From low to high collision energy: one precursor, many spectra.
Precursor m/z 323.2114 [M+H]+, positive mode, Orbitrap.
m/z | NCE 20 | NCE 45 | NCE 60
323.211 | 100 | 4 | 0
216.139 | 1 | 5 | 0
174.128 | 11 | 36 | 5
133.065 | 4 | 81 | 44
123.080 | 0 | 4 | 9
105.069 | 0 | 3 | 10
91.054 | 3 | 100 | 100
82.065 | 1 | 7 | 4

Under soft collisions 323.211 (C21H27N2O+) leads; under hard collisions 91.054 (C7H7+) leads.
Question: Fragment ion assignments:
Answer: 174.128 C12H16N+, 133.065 C9H9O+, 105.069 C8H9+, 91.054 C7H7+
Question: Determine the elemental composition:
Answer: C21H26N2O
Question: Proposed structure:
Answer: Cc1cc(C)cc(C(=O)NC2CCN(Cc3ccccc3)CC2)c1
